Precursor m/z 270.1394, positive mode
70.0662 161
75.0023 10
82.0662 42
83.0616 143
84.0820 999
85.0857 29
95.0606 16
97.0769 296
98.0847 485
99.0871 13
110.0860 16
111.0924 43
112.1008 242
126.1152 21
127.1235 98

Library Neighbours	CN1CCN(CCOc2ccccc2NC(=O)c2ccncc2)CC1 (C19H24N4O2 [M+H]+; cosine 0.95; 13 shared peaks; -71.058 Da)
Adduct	[M+H]+
Formula	C11H19N5OS
Smiles	CCN1CCN(CC(=O)Nc2nnc(C)s2)CC1
Instrument	Bruker timsTOF Pro 2
Collision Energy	60 eV
Ccs	162.2
